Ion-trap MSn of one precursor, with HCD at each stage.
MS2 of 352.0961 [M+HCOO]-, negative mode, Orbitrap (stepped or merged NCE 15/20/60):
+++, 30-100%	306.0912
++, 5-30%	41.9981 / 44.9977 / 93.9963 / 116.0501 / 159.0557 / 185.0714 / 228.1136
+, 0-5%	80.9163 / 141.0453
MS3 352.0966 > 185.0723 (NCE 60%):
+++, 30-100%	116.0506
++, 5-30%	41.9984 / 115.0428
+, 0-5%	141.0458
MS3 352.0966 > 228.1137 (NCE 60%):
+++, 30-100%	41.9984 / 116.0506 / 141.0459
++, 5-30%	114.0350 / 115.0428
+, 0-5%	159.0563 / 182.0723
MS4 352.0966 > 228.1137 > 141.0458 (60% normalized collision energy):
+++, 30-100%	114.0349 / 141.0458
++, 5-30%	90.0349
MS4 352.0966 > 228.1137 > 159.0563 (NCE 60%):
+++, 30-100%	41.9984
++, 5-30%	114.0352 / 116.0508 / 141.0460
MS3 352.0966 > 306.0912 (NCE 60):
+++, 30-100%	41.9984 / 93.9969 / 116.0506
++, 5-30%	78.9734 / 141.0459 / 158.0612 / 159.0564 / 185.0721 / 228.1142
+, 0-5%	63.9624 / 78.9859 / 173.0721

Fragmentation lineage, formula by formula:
C15H18N3O5S- -(C4H9NO4S)-> C11H9N2O-
C15H18N3O5S- -(C2H4O4S)-> C13H14N3O- -(C4H9NO)-> C9H5N2-
C15H18N3O5S- -(C2H4O4S)-> C13H14N3O- -(C4H7N)-> C9H7N2O-
C15H18N3O5S- -(CH2O2)-> C14H16N3O3S-
FORMULA: C14H17N3O3S
SMILES: CS(=O)(=O)N1CCN(C(=O)c2cccc3cc[nH]c23)CC1
